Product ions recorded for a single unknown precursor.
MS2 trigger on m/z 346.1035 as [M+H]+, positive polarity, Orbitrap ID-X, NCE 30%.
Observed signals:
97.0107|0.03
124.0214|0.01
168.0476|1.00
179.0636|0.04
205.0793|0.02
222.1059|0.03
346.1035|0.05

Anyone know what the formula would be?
C17H19N3OS2
Structure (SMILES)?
C(C(=O)NCCn1nc(C)c(-c2cccs2)c1C)c1ccsc1
